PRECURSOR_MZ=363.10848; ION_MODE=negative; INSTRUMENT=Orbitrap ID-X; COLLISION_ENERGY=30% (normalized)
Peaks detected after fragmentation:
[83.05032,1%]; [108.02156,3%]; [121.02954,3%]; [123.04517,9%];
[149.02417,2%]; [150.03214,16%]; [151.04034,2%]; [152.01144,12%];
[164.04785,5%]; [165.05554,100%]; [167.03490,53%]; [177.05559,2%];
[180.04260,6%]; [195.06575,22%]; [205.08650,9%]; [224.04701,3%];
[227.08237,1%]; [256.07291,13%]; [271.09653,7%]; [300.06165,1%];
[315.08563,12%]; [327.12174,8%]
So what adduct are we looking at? [M-H]-
Composition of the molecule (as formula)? C18H20O8
Functional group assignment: carboxylic acid; alcohol; methoxy; benzene ring
Please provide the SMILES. COc1cc(C(=O)O)ccc1Oc1ccc(C(O)C(O)CO)cc1OC
